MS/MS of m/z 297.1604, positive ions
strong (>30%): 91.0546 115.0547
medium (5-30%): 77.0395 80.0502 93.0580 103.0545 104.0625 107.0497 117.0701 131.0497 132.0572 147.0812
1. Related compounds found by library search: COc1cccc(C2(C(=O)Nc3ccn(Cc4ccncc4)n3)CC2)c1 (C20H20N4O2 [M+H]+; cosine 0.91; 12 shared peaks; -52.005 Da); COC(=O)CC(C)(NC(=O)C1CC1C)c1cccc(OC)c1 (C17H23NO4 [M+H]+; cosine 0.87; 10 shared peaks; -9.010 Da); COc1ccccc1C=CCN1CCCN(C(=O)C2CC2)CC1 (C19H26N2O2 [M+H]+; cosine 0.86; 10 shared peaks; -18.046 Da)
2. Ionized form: [M+H]+
3. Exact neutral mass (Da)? 296.1525
4. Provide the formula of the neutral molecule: C18H20N2O2
5. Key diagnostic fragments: 91.0546 = benzyl/tropylium, 77.0395 = phenyl
6. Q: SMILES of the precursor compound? C1(n2cccc2C(=O)NC2CCc3c(OC)cccc32)CC1
7. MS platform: Bruker timsTOF Pro 2
8. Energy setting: 60 eV
9. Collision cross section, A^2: 171.9
